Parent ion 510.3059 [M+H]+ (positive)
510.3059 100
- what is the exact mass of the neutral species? 509.2989
- Formula: C27H43NO8
- Instrument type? Orbitrap ID-X
- Which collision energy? NCE 20
